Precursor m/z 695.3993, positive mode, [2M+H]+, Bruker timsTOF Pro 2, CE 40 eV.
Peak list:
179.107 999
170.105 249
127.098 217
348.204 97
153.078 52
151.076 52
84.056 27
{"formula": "C17H25N5O3", "rdbe": "8", "groups": "methoxy, urea, benzene ring", "smiles": "CCOc1ccc(C(C)NC(=O)NC(C)c2nncn2C)cc1OC"}
